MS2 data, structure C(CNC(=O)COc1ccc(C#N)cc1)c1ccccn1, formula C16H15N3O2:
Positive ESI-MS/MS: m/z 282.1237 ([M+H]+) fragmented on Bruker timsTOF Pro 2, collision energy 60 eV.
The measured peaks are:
{"mass": [77.039,78.034,79.055,80.050,93.058,94.065,102.034,104.050,106.066,121.076], "intensity": [6,52,3,2,5,6,12,4,100,3], "label": ["C6H5+","C5H4N+","C6H7+","C5H6N+","C6H7N+","C6H8N+","C7H4N+","C7H6N+","C7H8N+","C7H9N2+"]}
